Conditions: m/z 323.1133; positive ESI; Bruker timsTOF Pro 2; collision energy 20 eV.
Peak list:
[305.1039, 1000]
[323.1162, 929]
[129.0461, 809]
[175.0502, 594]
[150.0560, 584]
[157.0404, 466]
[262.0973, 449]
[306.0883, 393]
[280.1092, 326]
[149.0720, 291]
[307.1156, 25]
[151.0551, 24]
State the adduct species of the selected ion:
[M+H]+
Which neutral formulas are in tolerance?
C14H18ClF3N2O (+0.1 ppm), C17H14N4O3 (-1.8 ppm), C10H14N10OS (-3.9 ppm), C12H20ClFN4OS (+9.3 ppm); 63 CHNOPSFCl formulas within 10 ppm
Top-ranked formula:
C17H14N4O3
Structural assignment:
COc1cc(C(N)=O)ccc1NC(=O)c1cnc2ccccc2n1
